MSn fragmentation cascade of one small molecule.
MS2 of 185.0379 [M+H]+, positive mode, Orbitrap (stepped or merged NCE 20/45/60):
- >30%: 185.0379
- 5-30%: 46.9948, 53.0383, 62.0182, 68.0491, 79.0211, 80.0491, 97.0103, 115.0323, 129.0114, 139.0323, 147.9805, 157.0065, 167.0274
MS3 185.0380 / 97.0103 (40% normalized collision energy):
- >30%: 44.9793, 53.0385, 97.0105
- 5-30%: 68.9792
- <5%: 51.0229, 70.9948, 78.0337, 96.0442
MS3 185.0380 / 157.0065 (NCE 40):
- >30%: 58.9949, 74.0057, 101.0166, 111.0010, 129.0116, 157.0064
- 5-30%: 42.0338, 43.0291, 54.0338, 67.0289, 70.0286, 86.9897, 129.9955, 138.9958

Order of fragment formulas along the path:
C7H9N2O2S+, minus C2H4 gives C5H5N2O2S+
{"formula": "C7H8N2O2S", "smiles": "C1CC1c1nc(N)sc1C(=O)O"}
